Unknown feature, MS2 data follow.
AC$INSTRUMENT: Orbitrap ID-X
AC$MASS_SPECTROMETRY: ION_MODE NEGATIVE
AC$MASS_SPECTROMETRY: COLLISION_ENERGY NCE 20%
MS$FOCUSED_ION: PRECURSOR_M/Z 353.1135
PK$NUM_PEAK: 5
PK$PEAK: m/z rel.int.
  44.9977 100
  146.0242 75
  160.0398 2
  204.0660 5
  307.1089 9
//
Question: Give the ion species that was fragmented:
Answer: [M+HCOO]-
Question: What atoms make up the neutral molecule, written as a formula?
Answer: C18H16N2O3
Question: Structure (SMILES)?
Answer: N#Cc1cccc(C(=O)OCC(=O)NCCc2ccccc2)c1
Question: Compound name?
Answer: 2-oxo-2-(phenethylamino)ethyl 3-cyanobenzoate
